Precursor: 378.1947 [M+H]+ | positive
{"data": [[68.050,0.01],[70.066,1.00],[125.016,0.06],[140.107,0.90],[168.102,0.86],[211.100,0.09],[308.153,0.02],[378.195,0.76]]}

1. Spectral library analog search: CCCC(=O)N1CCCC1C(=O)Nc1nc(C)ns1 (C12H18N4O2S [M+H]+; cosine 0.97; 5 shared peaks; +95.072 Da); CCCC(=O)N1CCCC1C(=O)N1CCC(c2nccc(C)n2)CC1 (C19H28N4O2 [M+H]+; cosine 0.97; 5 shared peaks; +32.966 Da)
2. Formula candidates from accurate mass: C20H28ClN3O2 (+1.1 ppm), C15H28FN5O3S (-6.0 ppm), C15H30F3NO4S (+7.1 ppm); 59 CHNOPSFCl formulas within 10 ppm
3. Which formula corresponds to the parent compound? C20H28ClN3O2
4. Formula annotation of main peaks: 168.102 C9H14NO2+, 140.107 C8H14NO+, 70.066 C4H8N+
5. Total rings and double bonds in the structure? 8
6. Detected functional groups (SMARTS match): amide, tertiary amine, benzene ring, piperazine, pyrrolidine, aryl chloride
7. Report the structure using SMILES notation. CC(C)C(=O)N1CCCC1C(=O)N1CCN(Cc2ccccc2Cl)CC1
8. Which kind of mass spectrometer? Bruker timsTOF Pro 2
9. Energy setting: 20/40/60 eV combined
10. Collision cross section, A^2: 184.7
